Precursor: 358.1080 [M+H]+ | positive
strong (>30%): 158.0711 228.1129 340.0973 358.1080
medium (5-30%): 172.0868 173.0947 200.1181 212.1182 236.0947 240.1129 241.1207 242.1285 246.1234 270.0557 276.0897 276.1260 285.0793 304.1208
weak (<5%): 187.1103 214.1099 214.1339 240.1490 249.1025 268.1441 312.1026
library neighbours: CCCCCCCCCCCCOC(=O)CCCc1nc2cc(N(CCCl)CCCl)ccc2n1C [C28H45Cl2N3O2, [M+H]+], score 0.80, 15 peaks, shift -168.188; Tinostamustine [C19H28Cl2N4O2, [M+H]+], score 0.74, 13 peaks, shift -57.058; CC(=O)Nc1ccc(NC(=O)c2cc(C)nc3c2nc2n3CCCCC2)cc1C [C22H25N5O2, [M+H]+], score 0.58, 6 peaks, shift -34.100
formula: C16H21Cl2N3O2
neutral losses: H2O (water) to 340.0973
class: Organoheterocyclic compounds > Benzimidazoles
name: Bendamustine
smiles: Cn1c(CCCC(=O)O)nc2cc(N(CCCl)CCCl)ccc21
instrument: Orbitrap ID-X, MSn scans merged into one pseudo-MS2
collision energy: NCE 20/40/45/60 merged
